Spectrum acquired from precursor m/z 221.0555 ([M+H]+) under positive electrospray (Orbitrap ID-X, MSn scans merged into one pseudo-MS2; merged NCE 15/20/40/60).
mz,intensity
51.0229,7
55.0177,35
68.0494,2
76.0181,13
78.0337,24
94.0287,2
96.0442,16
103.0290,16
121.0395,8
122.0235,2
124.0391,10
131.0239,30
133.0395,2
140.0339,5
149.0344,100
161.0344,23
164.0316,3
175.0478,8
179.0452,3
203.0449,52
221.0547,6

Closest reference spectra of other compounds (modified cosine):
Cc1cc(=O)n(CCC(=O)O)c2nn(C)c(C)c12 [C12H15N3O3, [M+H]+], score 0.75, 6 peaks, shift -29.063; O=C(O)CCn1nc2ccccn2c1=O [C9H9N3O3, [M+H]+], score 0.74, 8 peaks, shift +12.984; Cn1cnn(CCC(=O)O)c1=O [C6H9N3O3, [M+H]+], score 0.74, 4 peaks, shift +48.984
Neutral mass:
220.0484
Predicted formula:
C10H8N2O4
Detected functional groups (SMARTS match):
carboxylic acid, imide, pyridine
Structure, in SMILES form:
O=C1c2ncccc2C(=O)N1CCC(=O)O
